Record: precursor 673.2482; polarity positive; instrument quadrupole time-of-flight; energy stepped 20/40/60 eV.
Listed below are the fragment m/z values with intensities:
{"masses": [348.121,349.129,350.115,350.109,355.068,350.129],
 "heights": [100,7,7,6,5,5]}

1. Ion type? [2M+Na]+
2. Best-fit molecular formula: C14H20ClN5O2
3. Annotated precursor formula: C28H40Cl2N10NaO4+
